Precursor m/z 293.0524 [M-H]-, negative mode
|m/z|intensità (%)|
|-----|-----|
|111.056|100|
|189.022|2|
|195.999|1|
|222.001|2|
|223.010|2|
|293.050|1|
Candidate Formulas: C14H15ClN2OS (+1.1 ppm), C11H13ClF6 (-4.5 ppm), C9H15ClF4N2S (+5.5 ppm), C12H6N8O2 (-5.8 ppm); 60 CHNOPSFCl formulas within 10 ppm
Formula: C14H15ClN2OS
Name: N-[4-(4-chlorophenyl)-5-methyl-1,3-thiazol-2-yl]-2-methylpropanamide
Smiles: c1(-c2ccc(Cl)cc2)nc(NC(=O)C(C)C)sc1C
Instrument: Bruker timsTOF Pro 2
Collision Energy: 40 eV
Ccs: 172.6
